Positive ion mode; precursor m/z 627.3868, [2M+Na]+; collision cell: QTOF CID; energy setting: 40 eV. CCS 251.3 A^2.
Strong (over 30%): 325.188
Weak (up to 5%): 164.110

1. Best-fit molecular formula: C18H26N2O2
